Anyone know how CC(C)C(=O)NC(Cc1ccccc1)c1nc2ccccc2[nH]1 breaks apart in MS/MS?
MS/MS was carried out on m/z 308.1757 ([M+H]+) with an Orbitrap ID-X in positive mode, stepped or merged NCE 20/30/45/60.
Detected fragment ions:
92.0492 | 8
103.0539 | 6
119.0601 | 8
120.0805 | 4
146.0710 | 3
206.0837 | 10
219.0917 | 12
221.1072 | 100
238.1342 | 13
308.1762 | 58
